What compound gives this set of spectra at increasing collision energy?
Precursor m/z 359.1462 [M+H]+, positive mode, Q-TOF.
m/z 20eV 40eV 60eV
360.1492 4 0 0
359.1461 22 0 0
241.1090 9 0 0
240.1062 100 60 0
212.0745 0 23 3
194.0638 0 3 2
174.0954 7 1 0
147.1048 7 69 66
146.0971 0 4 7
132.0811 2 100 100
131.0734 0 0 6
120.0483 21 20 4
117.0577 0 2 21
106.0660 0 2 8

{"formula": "C16H26N2O3S2", "smiles": "CCS(=O)(=O)c1ccc(NCC(C)(C)N2CCS(=O)CC2)cc1", "name": "4-(1-{[4-(ethanesulfonyl)phenyl]amino}-2-methylpropan-2-yl)-1lambda4-thiomorpholin-1-one"}
